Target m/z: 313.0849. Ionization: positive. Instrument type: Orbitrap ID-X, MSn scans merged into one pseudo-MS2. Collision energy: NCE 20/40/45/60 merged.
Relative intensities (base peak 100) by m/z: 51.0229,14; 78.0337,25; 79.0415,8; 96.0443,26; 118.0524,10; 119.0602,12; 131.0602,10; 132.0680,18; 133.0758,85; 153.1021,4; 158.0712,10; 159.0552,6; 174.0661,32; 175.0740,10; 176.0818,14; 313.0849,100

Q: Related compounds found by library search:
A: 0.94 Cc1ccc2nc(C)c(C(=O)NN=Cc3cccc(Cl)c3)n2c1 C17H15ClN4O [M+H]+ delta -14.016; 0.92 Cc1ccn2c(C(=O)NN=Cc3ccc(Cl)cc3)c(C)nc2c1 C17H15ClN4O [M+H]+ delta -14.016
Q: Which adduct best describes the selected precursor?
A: [M+H]+
Q: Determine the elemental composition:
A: C16H13ClN4O
Q: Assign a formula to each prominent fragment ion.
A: 174.0661 C9H8N3O+, 133.0758 C8H9N2+, 132.0680 C8H8N2+
Q: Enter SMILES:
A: Cc1nc2ccccn2c1C(=O)NN=Cc1ccccc1Cl
Q: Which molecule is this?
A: N'-(2-chlorobenzylidene)-2-methylimidazo[1,2-a]pyridine-3-carbohydrazide
